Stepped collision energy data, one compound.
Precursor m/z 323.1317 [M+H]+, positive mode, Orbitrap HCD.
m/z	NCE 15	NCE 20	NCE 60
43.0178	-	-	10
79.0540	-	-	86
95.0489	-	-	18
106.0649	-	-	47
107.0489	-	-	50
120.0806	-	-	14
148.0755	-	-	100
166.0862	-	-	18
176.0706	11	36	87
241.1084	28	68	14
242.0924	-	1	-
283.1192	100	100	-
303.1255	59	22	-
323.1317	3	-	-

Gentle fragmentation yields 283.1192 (C15H15N4O2+) as the main ion, while stronger fragmentation makes 148.0755 (C9H10NO+) the main ion.
Q: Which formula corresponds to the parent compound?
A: C15H16F2N4O2
Q: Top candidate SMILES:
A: CC(=O)Nc1cc(C(=O)Nc2cnn(C)c2C(F)F)ccc1C
